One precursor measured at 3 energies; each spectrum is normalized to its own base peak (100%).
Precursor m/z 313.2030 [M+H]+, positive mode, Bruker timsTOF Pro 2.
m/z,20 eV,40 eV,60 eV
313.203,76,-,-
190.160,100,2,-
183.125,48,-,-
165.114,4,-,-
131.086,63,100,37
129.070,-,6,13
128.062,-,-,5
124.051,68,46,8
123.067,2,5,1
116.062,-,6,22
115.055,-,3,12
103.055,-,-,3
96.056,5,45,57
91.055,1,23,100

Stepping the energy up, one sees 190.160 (C13H20N+) lose its lead to 91.055 (C7H7+).
formula	C18H24N4O
smiles	CCCN(C(=O)CCc1nnc[nH]1)C1CCc2ccccc2C1
name	N-propyl-N-(1,2,3,4-tetrahydronaphthalen-2-yl)-3-(4H-1,2,4-triazol-3-yl)propanamide
